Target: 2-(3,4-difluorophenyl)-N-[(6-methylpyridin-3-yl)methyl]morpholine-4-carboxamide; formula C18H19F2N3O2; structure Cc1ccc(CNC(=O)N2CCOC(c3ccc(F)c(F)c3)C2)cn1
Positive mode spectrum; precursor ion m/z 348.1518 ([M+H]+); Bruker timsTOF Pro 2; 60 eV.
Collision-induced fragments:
92.0501 4
94.0663 2
106.0656 16
107.0734 86
149.0715 100
CCS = 169.8
